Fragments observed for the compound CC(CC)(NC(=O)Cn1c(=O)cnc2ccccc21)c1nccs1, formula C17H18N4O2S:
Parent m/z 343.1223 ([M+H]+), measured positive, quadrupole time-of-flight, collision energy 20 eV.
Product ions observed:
mz	131.0608	140.0536	157.0803	159.0561	187.0508	343.1232
norm. int.	2.0	100.0	6.3	7.0	61.7	19.4
assignment	C8H7N2+	C7H10NS+	C7H13N2S+	C9H7N2O+	C10H7N2O2+	C17H19N4O2S+
